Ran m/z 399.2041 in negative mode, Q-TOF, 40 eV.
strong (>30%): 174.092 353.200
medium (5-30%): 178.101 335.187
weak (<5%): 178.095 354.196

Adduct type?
[M+HCOO]-
Q: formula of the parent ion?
C21H27N4O4-
Assign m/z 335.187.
C20H23N4O-
Chemical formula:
C20H26N4O2
Degree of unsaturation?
10
Structure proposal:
Cc1ccc(C2CC2)c(C(=O)NCC2CC(c3nncn3C)CC2O)c1
